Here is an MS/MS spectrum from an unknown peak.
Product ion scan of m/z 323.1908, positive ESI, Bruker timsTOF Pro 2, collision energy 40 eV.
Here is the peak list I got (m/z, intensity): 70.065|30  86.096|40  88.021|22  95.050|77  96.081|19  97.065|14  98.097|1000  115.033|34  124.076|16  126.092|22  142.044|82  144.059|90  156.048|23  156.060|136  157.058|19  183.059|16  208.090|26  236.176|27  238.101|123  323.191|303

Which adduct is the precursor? [M+H]+. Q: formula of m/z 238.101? C11H16N3OS+. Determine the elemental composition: C16H26N4OS. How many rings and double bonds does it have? 6. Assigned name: rac-1-{[(3aR,6aR)-5-(3-ethyl-1,2,4-thiadiazol-5-yl)-hexahydro-1H-furo[3,4-c]pyrrol-3a-yl]methyl}piperidine. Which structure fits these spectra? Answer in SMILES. CCc1nsc(N2CC3COCC3(CN3CCCCC3)C2)n1.
